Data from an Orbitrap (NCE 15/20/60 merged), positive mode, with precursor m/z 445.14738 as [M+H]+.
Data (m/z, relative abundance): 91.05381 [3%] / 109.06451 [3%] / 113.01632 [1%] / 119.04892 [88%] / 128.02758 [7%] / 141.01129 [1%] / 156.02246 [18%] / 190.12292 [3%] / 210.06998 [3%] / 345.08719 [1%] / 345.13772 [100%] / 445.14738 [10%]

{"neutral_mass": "444.1402", "precursor_ion": "C20H25N6O2S2+", "fragments": "345.13772 C17H21N4O2S+, 156.02246 C5H6N3OS+, 128.02758 C4H6N3S+, 119.04892 C8H7O+", "formula": "C20H24N6O2S2", "rdbe": "12", "groups": "amide, thioether, benzene ring, thiazole", "smiles": "Cc1cccc(C(=O)NC(c2nnc(SCC(=O)Nc3nccs3)n2C)C(C)C)c1"}
